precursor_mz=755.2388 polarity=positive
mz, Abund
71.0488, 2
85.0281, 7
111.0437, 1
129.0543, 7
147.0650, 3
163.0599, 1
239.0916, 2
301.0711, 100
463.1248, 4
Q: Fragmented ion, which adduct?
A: [M+H]+
Q: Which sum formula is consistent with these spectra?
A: C34H42O19
Q: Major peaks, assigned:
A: 463.1248 C22H23O11+; 301.0711 C16H13O6+; 129.0543 C6H9O3+; 85.0281 C4H5O2+
Q: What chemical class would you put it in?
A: Phenylpropanoids and polyketides > Flavonoids > Flavonoid glycosides
Q: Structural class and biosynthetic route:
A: Shikimates and Phenylpropanoids / Flavonoids / Flavonols
Q: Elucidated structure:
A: COc1cc(O)c2c(=O)c(OC3OC(COC4OC(C)C(O)C(O)C4O)C(O)C(O)C3OC3OC(C)C(O)C(O)C3O)c(-c3ccc(O)cc3)oc2c1
Q: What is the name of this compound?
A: Oxytroflavoside G
Q: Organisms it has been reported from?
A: Oxytropis falcata
Q: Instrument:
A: Orbitrap ID-X
Q: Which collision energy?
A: 20% (normalized)
